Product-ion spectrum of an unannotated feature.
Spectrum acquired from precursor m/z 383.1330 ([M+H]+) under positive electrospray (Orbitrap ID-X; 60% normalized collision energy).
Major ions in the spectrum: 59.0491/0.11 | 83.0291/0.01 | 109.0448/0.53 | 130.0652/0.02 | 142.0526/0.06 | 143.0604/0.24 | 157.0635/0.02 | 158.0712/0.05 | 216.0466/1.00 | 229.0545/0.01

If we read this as [M+H]+, the neutral should be 383.1330 - 1.0073 = 382.1257 Da.
formula_candidates=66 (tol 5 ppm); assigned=C20H19FN4OS; error=-1.7 ppm; rdbe=13
Reading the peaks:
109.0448 C7H6F+, loss of C13H14N4OS; fluorobenzyl
59.0491 C3H7O+, loss of C17H13FN4S
The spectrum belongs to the C20H19FN4OS compound COCCn1c(SCc2ccccc2F)nnc1-c1c[nH]c2ccccc12.
